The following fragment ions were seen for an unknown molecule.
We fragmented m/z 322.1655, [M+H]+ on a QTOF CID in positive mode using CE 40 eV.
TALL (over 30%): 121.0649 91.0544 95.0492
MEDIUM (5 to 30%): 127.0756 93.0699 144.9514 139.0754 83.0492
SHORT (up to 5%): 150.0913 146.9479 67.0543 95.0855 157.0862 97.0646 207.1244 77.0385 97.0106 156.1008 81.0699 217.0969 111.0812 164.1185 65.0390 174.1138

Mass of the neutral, [M+H]+ basis: 322.1655 - 1.0073 = 321.1582 Da
Q: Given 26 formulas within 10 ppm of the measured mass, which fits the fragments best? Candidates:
C17H23NO5 +1.9 ppm, 94%
C15H25F2NO2S +2.5 ppm, 94%
C15H20FN5O2 -5.9 ppm, 94%
C16H24N3O2P -7.4 ppm, 94%
C15H22F3NO3 +9.5 ppm, 94%
Coverage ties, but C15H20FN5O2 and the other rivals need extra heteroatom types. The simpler C17H23NO5 is right (+1.9 ppm; RDBE 7).
Proposed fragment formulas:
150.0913 C9H12NO+, loss of C8H12O4
139.0754 C8H11O2+, loss of C9H13NO3
127.0756 C7H11O2+, loss of C10H13NO3
121.0649 C8H9O+, loss of C9H15NO4
95.0492 C6H7O+, loss of C11H17NO4
93.0699 C7H9+, loss of C10H15NO5
91.0544 C7H7+, loss of C10H17NO5; benzyl/tropylium
83.0492 C5H7O+, loss of C12H17NO4
67.0543 C5H7+, loss of C12H17NO5
Fragment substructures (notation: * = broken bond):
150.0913 *CNC(=O)Cc1ccccc1*
139.0754 *CC(C(*)=O)C1CCOCC1
127.0756 *C(=O)C(*)C1CCOCC1
121.0649 *Cc1ccccc1OC
What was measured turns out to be COc1ccccc1CC(=O)NCC(C(=O)O)C1CCOCC1, i.e. C17H23NO5.
